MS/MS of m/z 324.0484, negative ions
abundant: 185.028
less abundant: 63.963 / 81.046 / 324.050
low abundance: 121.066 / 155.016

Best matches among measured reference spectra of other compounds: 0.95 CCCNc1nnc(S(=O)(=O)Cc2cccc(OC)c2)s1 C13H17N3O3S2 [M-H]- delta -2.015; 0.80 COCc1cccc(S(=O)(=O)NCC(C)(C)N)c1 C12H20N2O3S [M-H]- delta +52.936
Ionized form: [M-H]-
Suggest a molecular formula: C13H15N3O3S2
Putative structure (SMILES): C=CCNc1nnc(S(=O)(=O)Cc2cccc(OC)c2)s1
Which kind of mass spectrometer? Bruker timsTOF Pro 2
Collision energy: 20 eV
CCS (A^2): 166.3
